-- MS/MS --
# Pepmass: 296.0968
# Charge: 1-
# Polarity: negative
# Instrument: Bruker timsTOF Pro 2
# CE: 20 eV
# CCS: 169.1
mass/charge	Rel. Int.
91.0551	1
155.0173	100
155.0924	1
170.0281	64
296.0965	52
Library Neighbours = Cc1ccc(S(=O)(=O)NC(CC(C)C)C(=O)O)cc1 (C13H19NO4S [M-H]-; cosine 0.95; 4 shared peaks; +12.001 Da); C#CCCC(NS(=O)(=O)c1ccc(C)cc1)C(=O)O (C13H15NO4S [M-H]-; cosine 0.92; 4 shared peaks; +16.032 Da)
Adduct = [M-H]-
Formula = C14H19NO4S
Fragments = 170.0281 C7H8NO2S-, 155.0173 C7H7O2S-
Smiles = Cc1ccc(S(=O)(=O)NC2(C(=O)O)CCCCC2)cc1
Name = 1-(4-methylbenzenesulfonamido)cyclohexane-1-carboxylic acid
